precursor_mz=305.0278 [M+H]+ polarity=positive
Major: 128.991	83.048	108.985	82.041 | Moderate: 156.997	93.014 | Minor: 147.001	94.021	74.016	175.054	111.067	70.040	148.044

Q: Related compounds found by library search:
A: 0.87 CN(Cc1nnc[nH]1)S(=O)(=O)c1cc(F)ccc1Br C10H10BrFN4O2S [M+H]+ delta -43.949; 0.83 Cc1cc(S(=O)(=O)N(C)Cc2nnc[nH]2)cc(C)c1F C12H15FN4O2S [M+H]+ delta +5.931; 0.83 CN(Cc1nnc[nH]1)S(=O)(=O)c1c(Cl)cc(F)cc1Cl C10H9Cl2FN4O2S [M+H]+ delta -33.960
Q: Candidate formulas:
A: C13H3F3N4O2 (-0.9 ppm), C10H10ClFN4O2S (+2.7 ppm), C18H8O3S (+3.6 ppm), C10H4F4N4O3 (-4.7 ppm); 72 CHNOPSFCl formulas within 10 ppm
Q: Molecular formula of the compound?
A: C10H10ClFN4O2S
Q: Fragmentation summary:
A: 128.991 C6H3ClF+; 94.021 C6H3F+; 93.014 C6H2F+
Q: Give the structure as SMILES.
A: CN(Cc1nnc[nH]1)S(=O)(=O)c1cc(F)cc(Cl)c1
Q: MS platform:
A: Bruker timsTOF Pro 2
Q: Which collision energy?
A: 60 eV
Q: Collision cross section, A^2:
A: 168.7
